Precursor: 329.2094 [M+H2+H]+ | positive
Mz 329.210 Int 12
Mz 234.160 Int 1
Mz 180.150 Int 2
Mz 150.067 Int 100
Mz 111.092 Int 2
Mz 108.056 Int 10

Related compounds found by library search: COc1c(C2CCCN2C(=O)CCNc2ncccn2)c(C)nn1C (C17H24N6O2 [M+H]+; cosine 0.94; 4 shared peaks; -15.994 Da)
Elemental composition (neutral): C17H22N6O
Peak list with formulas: 150.067 C7H8N3O+; 108.056 C5H6N3+
Annotation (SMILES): Cc1cc(N2CCC(c3cc(O)nc(N)n3)C2)nc(C2CCC2)n1
MS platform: Bruker timsTOF Pro 2
CE: 20 eV
CCS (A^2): 179.0
